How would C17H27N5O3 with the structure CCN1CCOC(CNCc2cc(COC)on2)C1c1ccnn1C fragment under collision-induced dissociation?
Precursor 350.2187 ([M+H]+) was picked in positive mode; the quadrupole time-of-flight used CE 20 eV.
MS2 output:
{350.220   164 C17H28N5O3+, 208.145   130 C11H18N3O+, 196.145   1000 C10H18N3O+, 155.082   118 C7H11N2O2+, 125.072   297 C6H9N2O+, 100.076   47 C5H10NO+, 72.082   48 C4H10N+}
Collision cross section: 179.3
